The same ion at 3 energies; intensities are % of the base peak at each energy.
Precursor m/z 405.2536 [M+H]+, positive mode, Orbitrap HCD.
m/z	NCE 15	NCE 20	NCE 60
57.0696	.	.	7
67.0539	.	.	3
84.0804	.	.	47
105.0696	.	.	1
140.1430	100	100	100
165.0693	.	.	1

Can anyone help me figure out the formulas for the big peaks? 140.1430 C9H18N+, 84.0804 C5H10N+. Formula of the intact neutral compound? C26H32N2O2. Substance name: EiM08-30860. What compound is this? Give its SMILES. CC(C)CN1C(=O)c2ccccc2C(C(=O)NCCc2ccccc2)C12CCCC2.
